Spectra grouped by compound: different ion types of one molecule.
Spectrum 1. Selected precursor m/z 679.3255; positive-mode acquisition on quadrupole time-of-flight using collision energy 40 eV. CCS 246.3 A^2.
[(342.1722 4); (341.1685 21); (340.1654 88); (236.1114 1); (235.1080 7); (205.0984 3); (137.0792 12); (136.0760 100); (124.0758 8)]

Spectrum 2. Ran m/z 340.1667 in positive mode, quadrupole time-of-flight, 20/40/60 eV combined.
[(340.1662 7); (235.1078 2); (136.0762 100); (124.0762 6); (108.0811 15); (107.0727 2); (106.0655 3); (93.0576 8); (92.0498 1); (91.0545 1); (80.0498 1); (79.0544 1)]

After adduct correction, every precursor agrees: 339.1591 from 679.3255 as [2M+H]+; 339.1594 from 340.1667 as [M+H]+.
formula: C19H21N3O3
fragments: from the [M+H]+ precursor, 136.0762 C8H10NO+, 124.0762 C7H10NO+, 108.0811 C7H10N+, 106.0655 C7H8N+, 93.0576 C6H7N+
smiles: Cc1cc(C)c(CNC(=O)C2CC(=O)N(c3ccccc3)C2)c(=O)[nH]1
name: N-[(4,6-dimethyl-2-oxo-1,2-dihydropyridin-3-yl)methyl]-5-oxo-1-phenylpyrrolidine-3-carboxamide
